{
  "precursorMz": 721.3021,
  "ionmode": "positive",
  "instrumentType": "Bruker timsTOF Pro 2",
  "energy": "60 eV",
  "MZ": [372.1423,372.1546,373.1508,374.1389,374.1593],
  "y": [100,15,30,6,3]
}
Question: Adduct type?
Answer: [2M+Na]+
Question: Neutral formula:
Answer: C16H23N5O2S
Question: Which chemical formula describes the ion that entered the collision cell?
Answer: C32H46N10NaO4S2+
Question: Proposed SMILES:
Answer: Cc1nn2cccnc2c1C(=O)NCC(C)(C)N1CCS(=O)CC1
